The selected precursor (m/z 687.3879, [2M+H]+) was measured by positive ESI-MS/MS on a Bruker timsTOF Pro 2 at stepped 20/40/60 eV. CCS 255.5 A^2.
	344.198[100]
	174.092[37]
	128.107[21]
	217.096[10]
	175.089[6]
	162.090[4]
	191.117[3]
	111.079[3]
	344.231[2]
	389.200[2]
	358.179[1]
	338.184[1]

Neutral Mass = 343.1896
Formula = C19H25N3O3
Rdbe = 9
Smiles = COc1cccc2[nH]cc(CCNC(=O)NC3CC4OCCCC34)c12
